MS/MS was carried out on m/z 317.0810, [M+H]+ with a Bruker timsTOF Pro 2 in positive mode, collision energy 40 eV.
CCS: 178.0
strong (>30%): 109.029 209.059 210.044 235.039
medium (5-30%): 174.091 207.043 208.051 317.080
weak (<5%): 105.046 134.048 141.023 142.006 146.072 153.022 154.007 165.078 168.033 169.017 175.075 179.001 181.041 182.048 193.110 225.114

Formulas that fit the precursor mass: C17H13FO5 (-3.1 ppm), C15H13ClN4O2 (+3.2 ppm), C12H19ClF2O3S (+8.1 ppm); 74 CHNOPSFCl formulas within 10 ppm
Which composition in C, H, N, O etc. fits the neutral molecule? C15H13ClN4O2
Which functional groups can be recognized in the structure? amide; benzene ring; furan; aryl chloride
What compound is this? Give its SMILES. Cc1nc(-c2ccc(NC(=O)c3ccoc3C)cc2Cl)n[nH]1
